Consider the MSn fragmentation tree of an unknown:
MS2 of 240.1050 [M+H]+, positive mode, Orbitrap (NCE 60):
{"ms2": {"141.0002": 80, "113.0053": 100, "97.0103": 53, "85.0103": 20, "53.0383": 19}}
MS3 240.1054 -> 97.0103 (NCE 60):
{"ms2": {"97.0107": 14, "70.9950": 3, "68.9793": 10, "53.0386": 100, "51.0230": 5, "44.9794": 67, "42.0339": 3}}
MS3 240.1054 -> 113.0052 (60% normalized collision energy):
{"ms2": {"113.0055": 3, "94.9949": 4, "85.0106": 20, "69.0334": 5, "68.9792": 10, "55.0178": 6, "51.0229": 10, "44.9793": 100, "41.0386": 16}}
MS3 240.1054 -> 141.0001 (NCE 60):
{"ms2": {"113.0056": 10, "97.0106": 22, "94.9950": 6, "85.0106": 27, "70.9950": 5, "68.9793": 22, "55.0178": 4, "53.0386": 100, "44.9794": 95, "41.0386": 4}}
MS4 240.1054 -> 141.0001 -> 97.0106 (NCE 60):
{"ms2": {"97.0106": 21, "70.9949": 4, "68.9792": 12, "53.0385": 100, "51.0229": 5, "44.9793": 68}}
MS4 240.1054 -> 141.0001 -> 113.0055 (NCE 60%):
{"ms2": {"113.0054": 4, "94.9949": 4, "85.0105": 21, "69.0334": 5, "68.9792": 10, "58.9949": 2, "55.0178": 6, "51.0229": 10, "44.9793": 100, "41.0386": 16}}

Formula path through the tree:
C12H18NO2S+ -(C7H13NO2)-> C5H5S+
C12H18NO2S+ -(C7H13NO)-> C5H5OS+
C12H18NO2S+ -(C6H13N)-> C6H5O2S+ -(CO2)-> C5H5S+
C12H18NO2S+ -(C6H13N)-> C6H5O2S+ -(CO)-> C5H5OS+
Formula: C12H17NO2S. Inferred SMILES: CC1CCCCN1Cc1ccc(C(=O)O)s1.
